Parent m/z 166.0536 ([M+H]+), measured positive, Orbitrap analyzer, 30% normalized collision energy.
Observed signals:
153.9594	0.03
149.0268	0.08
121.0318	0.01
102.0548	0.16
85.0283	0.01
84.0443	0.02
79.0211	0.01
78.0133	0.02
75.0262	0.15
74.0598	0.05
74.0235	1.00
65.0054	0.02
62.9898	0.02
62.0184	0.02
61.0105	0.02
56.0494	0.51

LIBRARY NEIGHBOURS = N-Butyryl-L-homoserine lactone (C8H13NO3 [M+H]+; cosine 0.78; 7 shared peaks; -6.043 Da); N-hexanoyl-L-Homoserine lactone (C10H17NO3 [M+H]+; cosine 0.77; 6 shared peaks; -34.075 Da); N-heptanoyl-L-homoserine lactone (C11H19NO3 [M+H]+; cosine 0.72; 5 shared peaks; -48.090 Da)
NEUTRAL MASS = 165.0460
CANDIDATE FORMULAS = C5H11NO3S (+2.2 ppm), C5H9ClFN3 (-3.5 ppm)
FORMULA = C5H11NO3S
FRAGMENTS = 102.0548 C4H8NO2+, 74.0235 C2H4NO2+, 56.0494 C3H6N+
CLASS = Amino acids, peptides, and analogues
NP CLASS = Amino acids and Peptides; Small peptides; Aminoacids
SMILES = C[S+]([O-])CCC(N)C(=O)O
REPORTED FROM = Bombyx mori
